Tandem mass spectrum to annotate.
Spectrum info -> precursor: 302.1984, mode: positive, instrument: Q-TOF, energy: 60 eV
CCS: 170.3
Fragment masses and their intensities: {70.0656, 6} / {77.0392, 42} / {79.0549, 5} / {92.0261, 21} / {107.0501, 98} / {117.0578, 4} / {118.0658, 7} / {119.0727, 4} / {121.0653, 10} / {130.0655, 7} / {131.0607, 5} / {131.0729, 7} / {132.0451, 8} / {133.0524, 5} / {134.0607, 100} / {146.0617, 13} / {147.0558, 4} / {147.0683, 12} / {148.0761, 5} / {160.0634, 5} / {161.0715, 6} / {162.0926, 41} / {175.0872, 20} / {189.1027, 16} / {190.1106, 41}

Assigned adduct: [M+H]+. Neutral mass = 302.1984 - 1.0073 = 301.1911 Da.
Candidate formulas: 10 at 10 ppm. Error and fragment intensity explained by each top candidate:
C13H24FN5O2 -0.9 ppm, 64%
C8H25ClFN9 +1.9 ppm, 56%
C16H23N5O +2.9 ppm, 100%
Formula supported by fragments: C16H23N5O, +2.9 ppm, RDBE 8.
Observed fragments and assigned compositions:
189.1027 C11H13N2O+, loss of C5H11N3
175.0872 C10H11N2O+, loss of C6H13N3
162.0926 C10H12NO+, loss of C6H12N4
134.0607 C8H8NO+, loss of C8H16N4
107.0501 C7H7O+, loss of C9H17N5
92.0261 C4H2N3+, loss of C12H22N2O
77.0392 C6H5+, loss of C10H19N5O; phenyl
Parts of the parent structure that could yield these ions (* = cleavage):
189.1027 *N1CCN(c2cccc(OC)c2)CC1
175.0872 *Oc1cccc(N2CCN(*)CC2)c1
107.0501 *c1cccc(OC)c1
77.0392 *c1cccc(*)c1
Pretty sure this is 1-[(4,5-dimethyl-4H-1,2,4-triazol-3-yl)methyl]-4-(3-methoxyphenyl)piperazine, C16H23N5O, SMILES COc1cccc(N2CCN(Cc3nnc(C)n3C)CC2)c1.
